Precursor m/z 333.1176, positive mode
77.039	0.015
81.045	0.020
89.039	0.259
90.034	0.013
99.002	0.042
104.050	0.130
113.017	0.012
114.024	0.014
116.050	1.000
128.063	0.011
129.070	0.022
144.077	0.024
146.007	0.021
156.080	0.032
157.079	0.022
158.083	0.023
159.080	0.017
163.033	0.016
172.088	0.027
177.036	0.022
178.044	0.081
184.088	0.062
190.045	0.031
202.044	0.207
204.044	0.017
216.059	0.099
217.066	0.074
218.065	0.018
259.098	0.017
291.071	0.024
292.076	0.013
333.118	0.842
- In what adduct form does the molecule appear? [M+H]+
- Neutral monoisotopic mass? 332.1096
- Composition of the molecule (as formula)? C19H16N4S
- Inferred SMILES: c1cc(C#N)ccc1CSc1nnc(-c2ccccc2)n1CC=C
- MS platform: Bruker timsTOF Pro 2
- CE: stepped 20/40/60 eV
- Collision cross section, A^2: 181.7
